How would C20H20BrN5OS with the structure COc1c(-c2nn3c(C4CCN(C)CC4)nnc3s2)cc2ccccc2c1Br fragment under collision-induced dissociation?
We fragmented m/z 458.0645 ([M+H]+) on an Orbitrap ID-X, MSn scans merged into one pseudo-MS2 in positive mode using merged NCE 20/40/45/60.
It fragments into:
peak_mz	42.0339	68.0493	80.0494	81.0572	82.0649	94.0650	96.0806	97.0883	110.0962	123.0914	125.1070	169.0792	196.0776	372.9756	443.0409	458.0642
Intensity	10	4	9	10	4	5	54	7	9	9	7	5	6	6	8	100
